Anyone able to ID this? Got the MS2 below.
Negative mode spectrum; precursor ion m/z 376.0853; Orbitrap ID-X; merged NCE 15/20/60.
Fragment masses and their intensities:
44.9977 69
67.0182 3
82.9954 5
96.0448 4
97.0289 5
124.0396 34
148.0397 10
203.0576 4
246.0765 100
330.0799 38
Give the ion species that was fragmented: [M+HCOO]-
Formula: C17H17NO4S
Structure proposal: Cc1cc(C(=O)NCC(O)(c2ccoc2)c2cccs2)c(C)o1
